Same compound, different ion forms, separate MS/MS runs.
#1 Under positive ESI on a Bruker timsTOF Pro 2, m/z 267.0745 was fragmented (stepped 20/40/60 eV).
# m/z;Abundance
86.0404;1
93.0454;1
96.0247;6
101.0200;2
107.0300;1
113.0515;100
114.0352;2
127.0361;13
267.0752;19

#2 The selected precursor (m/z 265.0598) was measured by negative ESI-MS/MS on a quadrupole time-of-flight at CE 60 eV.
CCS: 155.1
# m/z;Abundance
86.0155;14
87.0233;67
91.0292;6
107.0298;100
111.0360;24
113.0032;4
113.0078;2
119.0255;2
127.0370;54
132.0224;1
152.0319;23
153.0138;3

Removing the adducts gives 266.0672 from 267.0745 as [M+H]+, 266.0671 from 265.0598 as [M-H]-.
- Which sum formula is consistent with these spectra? C13H9F3N2O
- Formula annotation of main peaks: from the [M+H]+ precursor, 113.0515 C5H6FN2+; 96.0247 C5H3FN+
- SMILES: c1(CC(=O)Nc2ccncc2F)ccc(F)c(F)c1
